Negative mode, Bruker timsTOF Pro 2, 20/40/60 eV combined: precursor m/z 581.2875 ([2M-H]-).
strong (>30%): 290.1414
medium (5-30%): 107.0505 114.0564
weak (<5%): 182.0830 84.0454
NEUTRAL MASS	291.1471
FORMULA	C16H21NO4
PRECURSOR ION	C32H41N2O8-
FRAGMENTS	290.1414 C16H20NO4-, 182.0830 C9H12NO3-, 114.0564 C5H8NO2-, 107.0505 C7H7O-
SMILES	Cc1cccc(OCCCC(=O)N2CCC(C(=O)O)C2)c1
NAME	1-[4-(3-methylphenoxy)butanoyl]pyrrolidine-3-carboxylic acid
